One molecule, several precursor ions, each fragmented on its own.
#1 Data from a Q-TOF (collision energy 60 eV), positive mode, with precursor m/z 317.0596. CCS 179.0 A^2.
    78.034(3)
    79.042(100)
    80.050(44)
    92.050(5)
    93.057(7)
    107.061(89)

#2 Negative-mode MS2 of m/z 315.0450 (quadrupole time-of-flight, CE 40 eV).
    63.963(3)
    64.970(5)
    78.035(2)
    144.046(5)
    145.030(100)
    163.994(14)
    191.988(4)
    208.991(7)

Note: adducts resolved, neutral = 316.0523 from 317.0596 as [M+H]+; 316.0523 from 315.0450 as [M-H]-.
{"formula": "C15H12N2O4S", "fragments": "from the [M+H]+ precursor, 107.061 C6H7N2+; 93.057 C6H7N+; 92.050 C6H6N+; 80.050 C5H6N+; 79.042 C5H5N+", "smiles": "O=c1ccc2cc(S(=O)(=O)NCc3cccnc3)ccc2o1", "name": "2-oxo-N-[(pyridin-3-yl)methyl]-2H-chromene-6-sulfonamide"}
